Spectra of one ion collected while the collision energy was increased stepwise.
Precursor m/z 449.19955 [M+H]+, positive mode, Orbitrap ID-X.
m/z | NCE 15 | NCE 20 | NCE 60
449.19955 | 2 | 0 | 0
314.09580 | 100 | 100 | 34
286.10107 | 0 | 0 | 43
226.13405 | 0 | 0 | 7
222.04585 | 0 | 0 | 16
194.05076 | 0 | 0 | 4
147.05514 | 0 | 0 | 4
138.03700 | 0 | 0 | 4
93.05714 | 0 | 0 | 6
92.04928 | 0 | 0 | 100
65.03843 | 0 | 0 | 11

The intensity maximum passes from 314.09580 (C16H16N3O2S+) at low energy to 92.04928 (C6H6N+) at high energy.
Q: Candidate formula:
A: C25H28N4O2S
Q: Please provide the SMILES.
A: Cc1cc(C)c(NC(=O)CSc2nc(=O)n(Cc3ccncc3)c3c2CCCC3)c(C)c1
